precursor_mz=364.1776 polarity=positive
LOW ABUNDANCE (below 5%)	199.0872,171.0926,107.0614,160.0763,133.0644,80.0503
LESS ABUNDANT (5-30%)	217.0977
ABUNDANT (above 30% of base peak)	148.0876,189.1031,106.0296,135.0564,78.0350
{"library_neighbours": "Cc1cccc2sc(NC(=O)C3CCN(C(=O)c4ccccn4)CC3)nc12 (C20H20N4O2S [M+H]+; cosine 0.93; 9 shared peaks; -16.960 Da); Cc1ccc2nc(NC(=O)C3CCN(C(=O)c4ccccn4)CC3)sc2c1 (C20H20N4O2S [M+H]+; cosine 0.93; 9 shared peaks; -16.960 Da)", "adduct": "[M+H]+", "formula": "C20H21N5O2", "rdbe": "13", "smiles": "Cc1n[nH]c2cc(NC(=O)C3CCN(C(=O)c4ccccn4)CC3)ccc12", "name": "N-(3-methyl-1H-indazol-6-yl)-1-(pyridine-2-carbonyl)piperidine-4-carboxamide", "instrument": "Bruker timsTOF Pro 2", "collision_energy": "40 eV", "ccs": "187.6"}
